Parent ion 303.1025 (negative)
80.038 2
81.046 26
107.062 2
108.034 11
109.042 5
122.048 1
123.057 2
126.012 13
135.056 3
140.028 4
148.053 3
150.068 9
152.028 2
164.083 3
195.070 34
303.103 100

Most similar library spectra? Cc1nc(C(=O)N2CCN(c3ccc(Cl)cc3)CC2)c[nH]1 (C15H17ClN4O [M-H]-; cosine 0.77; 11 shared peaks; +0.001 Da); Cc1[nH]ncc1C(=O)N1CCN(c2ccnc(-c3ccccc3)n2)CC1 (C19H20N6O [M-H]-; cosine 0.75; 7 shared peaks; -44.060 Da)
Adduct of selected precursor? [M-H]-
Molecular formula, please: C15H17ClN4O
What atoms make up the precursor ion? C15H16ClN4O-
Major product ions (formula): 195.070 C10H12ClN2-; 164.083 C8H10N3O-; 150.068 C7H8N3O-; 140.028 C7H7ClN-; 135.056 C7H7N2O-; 126.012 C6H5ClN-; 109.042 C5H5N2O-; 81.046 C4H5N2-
The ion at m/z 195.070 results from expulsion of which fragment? C5H4N2O
Structure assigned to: 1-(3-chlorophenyl)-4-(5-methyl-1H-pyrazole-4-carbonyl)piperazine
Give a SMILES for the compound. Cc1[nH]ncc1C(=O)N1CCN(c2cccc(Cl)c2)CC1
MS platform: Bruker timsTOF Pro 2
Which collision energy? 40 eV
CCS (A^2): 178.8
